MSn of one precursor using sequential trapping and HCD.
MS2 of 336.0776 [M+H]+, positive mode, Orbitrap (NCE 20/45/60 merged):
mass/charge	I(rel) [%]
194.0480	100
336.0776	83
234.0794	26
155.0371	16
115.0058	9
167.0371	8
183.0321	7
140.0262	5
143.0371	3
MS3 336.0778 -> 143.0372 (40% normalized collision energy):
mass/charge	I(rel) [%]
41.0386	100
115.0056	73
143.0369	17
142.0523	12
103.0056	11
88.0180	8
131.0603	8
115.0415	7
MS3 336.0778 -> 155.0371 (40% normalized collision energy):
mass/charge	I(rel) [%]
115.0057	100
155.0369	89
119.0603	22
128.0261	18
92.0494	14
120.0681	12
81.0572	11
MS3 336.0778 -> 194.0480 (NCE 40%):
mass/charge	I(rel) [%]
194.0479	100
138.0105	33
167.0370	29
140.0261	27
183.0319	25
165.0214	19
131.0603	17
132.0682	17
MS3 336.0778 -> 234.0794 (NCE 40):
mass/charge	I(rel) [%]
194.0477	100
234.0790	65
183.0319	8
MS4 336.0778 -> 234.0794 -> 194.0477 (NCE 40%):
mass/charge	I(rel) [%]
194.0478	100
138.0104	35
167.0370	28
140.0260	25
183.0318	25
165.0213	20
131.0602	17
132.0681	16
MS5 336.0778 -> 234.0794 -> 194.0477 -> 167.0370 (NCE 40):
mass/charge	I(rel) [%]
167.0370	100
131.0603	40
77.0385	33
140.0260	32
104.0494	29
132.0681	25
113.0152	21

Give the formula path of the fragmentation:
C15H16Cl2N5+ -(C9H8ClN3)-> C6H8ClN2+
C15H16Cl2N5+ -(C8H8ClN3)-> C7H8ClN2+
C15H16Cl2N5+ -(C6H7ClN2)-> C9H9ClN3+
C15H16Cl2N5+ -(C3H3ClN2)-> C12H13ClN3+ -(C3H4)-> C9H9ClN3+ -(CHN)-> C8H8ClN2+
1. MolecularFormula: C15H15Cl2N5
2. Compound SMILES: Cc1nc(N2CC(Cn3cc(Cl)cn3)C2)c(C#N)c(C)c1Cl
